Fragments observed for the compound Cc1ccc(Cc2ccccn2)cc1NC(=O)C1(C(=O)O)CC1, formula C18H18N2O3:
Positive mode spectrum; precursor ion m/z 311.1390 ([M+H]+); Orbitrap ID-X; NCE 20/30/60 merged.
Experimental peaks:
s, >30% at m/z 107.0727,110.0598,199.1232,267.1497,311.1393.
m, 5-30% at m/z 65.0383,69.0333,92.0493,93.0571,95.0125,106.0649,167.0729,182.0966,249.1391,293.1292.
w, <5% at m/z 113.0232.
